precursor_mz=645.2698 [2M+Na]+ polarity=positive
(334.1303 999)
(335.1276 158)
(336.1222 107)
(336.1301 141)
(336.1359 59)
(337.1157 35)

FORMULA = C15H22ClN3O2
INSTRUMENT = Bruker timsTOF Pro 2
COLLISION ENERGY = 20 eV
CCS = 240.0
